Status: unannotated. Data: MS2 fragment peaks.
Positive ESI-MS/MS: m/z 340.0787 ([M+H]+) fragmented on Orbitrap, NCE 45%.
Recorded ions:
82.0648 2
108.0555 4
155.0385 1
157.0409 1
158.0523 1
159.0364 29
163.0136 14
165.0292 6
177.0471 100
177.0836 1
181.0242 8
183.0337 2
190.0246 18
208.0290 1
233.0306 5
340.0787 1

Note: [M+H]+ assumed; M = 340.0787 - 1.0073 = 339.0714 Da.
Formula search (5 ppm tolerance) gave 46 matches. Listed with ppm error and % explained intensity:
C12H11F2N7OS +0.1 ppm, 100%
C11H13ClF3N5O2 +1.3 ppm, 96%
C12H19FNO5PS +2.6 ppm, 94%
C9H12F3N7O2S -3.3 ppm, 100%
C11H15F2N3O5S +4.1 ppm, 100%
Fragment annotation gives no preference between C12H11F2N7OS and C9H12F3N7O2S; C12H11F2N7OS is the formula (+0.1 ppm, RDBE 10).
Reading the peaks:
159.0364 C6H5F2N2O+, loss of C6H7N5S
108.0555 C5H6N3+, loss of C7H6F2N4OS
Substructures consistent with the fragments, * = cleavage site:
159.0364 *C(=O)c1ccn(CC(F)F)n1
Verdict: Cn1cc(-c2nsc(NC(=O)c3ccn(CC(F)F)n3)n2)cn1 (formula C12H11F2N7OS).
